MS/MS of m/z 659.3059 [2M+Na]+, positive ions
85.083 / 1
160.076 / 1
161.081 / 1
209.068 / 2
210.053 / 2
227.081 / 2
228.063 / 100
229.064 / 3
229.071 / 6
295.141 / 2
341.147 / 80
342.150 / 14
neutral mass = 318.1580
formula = C17H22N2O4
fragments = 341.147 C17H22N2NaO4+; 228.063 C11H11NNaO3+
rdbe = 8
smiles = CC(C)CC(NC(=O)C(C)N1Cc2ccccc2C1=O)C(=O)O
instrument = Bruker timsTOF Pro 2
collision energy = 60 eV
ccs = 252.3
